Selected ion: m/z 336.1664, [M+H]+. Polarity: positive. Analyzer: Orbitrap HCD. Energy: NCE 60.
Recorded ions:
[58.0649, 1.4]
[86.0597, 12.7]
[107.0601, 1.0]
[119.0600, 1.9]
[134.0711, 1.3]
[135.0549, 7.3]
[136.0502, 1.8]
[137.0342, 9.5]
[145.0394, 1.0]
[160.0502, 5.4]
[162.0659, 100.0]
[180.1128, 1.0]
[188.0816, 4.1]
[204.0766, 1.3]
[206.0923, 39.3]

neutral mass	335.1594
formula	C15H21N5O4
precursor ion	C15H22N5O4+
fragments	206.0923 C10H12N3O2+, 188.0816 C10H10N3O+, 162.0659 C8H8N3O+, 160.0502 C8H6N3O+, 137.0342 C6H5N2O2+, 135.0549 C7H7N2O+, 86.0597 C4H8NO+
groups	amide; urea; pyridine; morpholine
smiles	NC(=O)C1CN(C(=O)Nc2ccc(N3CCOCC3)nc2)CCO1
name	N4-[6-(morpholin-4-yl)pyridin-3-yl]morpholine-2,4-dicarboxamide
